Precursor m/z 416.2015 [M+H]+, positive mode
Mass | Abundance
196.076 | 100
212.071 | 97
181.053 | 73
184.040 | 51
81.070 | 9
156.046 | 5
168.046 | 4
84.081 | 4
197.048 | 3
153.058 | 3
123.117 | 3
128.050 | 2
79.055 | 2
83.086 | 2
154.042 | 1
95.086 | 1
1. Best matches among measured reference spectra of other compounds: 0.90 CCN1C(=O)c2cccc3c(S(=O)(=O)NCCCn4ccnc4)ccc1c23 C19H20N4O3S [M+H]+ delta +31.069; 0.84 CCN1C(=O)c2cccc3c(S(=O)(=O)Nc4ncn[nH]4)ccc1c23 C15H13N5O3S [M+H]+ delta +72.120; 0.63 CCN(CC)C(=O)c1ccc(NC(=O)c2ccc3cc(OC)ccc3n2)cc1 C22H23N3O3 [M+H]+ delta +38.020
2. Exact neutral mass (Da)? 415.1930
3. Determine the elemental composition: C22H29N3O3S
4. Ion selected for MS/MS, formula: C22H30N3O3S+
5. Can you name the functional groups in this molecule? lactam; secondary amine; sulfonamide; benzene ring; piperidine
6. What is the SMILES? CCN1C(=O)c2cccc3c(S(=O)(=O)NC4CC(C)(C)NC(C)(C)C4)ccc1c23
7. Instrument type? Bruker timsTOF Pro 2
8. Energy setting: 60 eV
9. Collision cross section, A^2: 203.4
